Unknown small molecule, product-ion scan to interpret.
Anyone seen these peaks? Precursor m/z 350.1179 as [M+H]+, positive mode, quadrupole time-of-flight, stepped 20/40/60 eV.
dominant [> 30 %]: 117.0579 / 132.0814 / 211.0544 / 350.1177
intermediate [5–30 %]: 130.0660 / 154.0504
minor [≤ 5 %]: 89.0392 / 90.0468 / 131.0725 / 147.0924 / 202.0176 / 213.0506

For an [M+H]+ ion, the uncharged species has mass 350.1179 - 1.0073 = 349.1106 Da.
Formula: C16H19N3O4S, +2.9 ppm, RDBE 9 (one of 88 candidates at 10 ppm).
Can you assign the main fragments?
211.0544 C9H11N2O2S+, loss of C7H9NO2
132.0814 C9H10N+, loss of C7H10N2O4S
131.0725 C9H9N+, loss of C7H11N2O4S
130.0660 C9H8N+, loss of C7H12N2O4S
117.0579 C8H7N+, loss of C8H13N2O4S
90.0468 C7H6+, loss of C9H14N3O4S
Bond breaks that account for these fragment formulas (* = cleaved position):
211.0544 *S(=O)(=O)NCC1(c2ccccn2)CC1
132.0814 *CC1(c2ccccn2)CC1
131.0725 *CC1(c2ccccn2)CC1
130.0660 *CC1(c2ccccn2)CC1
The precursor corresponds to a C16H19N3O4S species with structure COC(=O)c1cc(S(=O)(=O)NCC2(c3ccccn3)CC2)cn1C.
